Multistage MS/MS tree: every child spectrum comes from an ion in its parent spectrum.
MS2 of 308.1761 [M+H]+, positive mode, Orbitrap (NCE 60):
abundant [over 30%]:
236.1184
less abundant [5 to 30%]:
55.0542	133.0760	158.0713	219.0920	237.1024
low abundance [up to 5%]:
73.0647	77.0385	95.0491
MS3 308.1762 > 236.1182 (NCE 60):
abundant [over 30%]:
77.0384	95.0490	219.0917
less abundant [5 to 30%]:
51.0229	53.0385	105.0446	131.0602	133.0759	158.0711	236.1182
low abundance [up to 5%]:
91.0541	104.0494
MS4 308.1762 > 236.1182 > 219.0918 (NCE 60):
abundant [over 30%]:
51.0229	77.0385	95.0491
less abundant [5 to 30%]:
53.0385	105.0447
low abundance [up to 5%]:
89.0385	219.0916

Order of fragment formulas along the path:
C19H22N3O+ -(C4H8O)-> C15H14N3+ -(H3N)-> C15H11N2+
1. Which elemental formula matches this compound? C19H21N3O
2. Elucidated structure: c1ccc(-c2nc(NC(C)(C)CO)nc3ccc(C)cc23)cc1
